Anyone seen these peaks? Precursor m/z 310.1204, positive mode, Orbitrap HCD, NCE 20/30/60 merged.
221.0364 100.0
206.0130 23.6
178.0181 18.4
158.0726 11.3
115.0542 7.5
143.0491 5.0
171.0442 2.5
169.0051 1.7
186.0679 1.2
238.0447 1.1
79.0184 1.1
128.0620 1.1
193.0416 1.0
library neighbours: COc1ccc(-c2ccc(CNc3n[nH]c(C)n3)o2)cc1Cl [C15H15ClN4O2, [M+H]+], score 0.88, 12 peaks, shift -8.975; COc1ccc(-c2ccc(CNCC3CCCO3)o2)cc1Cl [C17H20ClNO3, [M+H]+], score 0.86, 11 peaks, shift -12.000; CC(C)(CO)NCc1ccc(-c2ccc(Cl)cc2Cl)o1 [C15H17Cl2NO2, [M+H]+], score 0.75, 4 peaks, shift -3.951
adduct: [M+H]+
candidate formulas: C16H20ClNO3 (-0.2 ppm), C8H20N7O2PS (-1.8 ppm), C17H15F4N (-3.0 ppm), C13H21ClFNO4 (-3.9 ppm), C10H20F4NO3P (+4.6 ppm); 20 CHNOPSFCl formulas within 5 ppm
formula: C16H20ClNO3
fragments: 221.0364 C12H10ClO2+, 206.0130 C11H7ClO2+, 178.0181 C10H7ClO+, 143.0491 C10H7O+
smiles: CCC(CO)NCc1ccc(-c2ccc(OC)c(Cl)c2)o1
